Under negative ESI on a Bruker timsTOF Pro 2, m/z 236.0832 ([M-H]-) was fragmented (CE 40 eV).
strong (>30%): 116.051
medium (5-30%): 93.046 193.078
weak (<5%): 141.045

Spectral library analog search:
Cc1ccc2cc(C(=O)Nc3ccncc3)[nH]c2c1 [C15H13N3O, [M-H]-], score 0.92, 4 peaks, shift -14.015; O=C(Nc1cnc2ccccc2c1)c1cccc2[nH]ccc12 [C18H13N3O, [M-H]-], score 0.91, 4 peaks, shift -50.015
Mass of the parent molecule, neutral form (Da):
237.0902
State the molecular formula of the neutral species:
C14H11N3O
What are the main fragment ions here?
116.051 C8H6N-, 93.046 C5H5N2-
Give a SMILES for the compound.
O=C(Nc1ccncc1)c1cc2ccccc2[nH]1
